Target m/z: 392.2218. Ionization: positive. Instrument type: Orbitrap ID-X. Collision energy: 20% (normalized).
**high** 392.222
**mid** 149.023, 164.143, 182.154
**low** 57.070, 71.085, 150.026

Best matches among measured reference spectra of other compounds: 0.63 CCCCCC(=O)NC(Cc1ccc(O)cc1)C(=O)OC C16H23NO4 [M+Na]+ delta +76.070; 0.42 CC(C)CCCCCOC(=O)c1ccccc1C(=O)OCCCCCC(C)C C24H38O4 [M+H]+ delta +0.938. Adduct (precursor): [M]+. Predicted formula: C25H30NO3+. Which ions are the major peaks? 182.154 C11H20NO+, 164.143 C11H18N+, 149.023 C8H5O3+. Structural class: Benzenoids > Benzene and substituted derivatives > Diphenylmethanes. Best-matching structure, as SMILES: O=C(OC1CC2CCC(C1)[N+]21CCCC1)C(O)(c1ccccc1)c1ccccc1. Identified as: Trospium.
